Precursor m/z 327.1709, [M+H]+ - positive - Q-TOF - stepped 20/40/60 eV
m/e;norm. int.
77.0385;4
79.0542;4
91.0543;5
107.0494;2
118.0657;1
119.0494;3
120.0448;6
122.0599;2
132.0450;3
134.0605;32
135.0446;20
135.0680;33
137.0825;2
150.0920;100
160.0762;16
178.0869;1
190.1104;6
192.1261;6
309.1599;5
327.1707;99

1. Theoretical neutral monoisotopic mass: 326.1630
2. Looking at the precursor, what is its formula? C19H23N2O3+
3. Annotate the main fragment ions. 192.1261 C11H16N2O+; 190.1104 C11H14N2O+; 160.0762 C10H10NO+; 150.0920 C9H12NO+; 135.0680 C8H9NO+; 135.0446 C8H7O2+; 134.0605 C8H8NO+; 120.0448 C7H6NO+
4. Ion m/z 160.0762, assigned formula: C10H10NO+
5. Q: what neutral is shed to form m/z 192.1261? C8H7O2
6. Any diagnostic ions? 91.0543 = benzyl/tropylium, 77.0385 = phenyl
7. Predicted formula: C19H22N2O3
8. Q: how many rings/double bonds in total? 10
9. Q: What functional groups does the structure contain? carboxylic acid, methoxy, tertiary amine, aniline nitrogen, benzene ring, piperazine
10. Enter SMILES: COc1ccccc1N1CCN(Cc2ccccc2C(=O)O)CC1
